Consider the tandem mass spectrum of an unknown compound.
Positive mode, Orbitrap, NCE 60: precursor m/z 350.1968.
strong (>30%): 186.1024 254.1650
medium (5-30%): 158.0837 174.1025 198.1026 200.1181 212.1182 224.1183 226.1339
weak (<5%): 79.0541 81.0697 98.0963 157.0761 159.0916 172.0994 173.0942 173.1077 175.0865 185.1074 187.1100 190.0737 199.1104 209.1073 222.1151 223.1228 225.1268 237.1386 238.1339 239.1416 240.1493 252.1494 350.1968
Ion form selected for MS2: [M+H]+
If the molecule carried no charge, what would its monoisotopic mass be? 349.1903
Precursor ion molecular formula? C20H24N5O+
What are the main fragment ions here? 254.1650 C16H20N3+, 226.1339 C14H16N3+, 224.1183 C14H14N3+, 212.1182 C13H14N3+, 200.1181 C12H14N3+, 186.1024 C11H12N3+, 174.1025 C10H12N3+, 158.0837 C10H10N2+
What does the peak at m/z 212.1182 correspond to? C13H14N3+
Identify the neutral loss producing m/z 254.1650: C4H4N2O
Neutral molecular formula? C20H23N5O
Unsaturation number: 12
Which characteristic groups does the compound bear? pyridine; piperidine
Assigned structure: Cc1cc(C)c2ccc(N3CCC(COc4cnccn4)CC3)nc2n1
